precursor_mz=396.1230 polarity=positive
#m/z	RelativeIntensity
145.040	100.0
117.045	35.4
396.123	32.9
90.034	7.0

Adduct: [M+H]+
Formula: C20H18ClN5O2
Precursor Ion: C20H19ClN5O2+
Rdbe: 14
Smiles: CCCN(Cc1nc2cc(Cl)ccc2c(=O)[nH]1)C(=O)c1ccn2ccnc2c1
Instrument: Bruker timsTOF Pro 2
Collision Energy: stepped 20/40/60 eV
Ccs: 192.6
